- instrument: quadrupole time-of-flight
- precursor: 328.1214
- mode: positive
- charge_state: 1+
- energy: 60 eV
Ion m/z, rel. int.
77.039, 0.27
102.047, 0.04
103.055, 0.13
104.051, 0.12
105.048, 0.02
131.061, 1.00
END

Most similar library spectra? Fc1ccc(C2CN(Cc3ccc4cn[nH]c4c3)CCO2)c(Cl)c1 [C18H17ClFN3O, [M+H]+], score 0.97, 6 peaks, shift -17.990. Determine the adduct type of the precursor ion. [M+H]+. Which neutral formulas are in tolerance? C18H18ClN3O (+0.9 ppm), C11H14F5N5O (+6.9 ppm), C15H22ClN3OS (-9.4 ppm); 48 CHNOPSFCl formulas within 10 ppm. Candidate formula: C18H18ClN3O. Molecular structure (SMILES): Clc1ccc(C2CN(Cc3ccc4cn[nH]c4c3)CCO2)cc1.
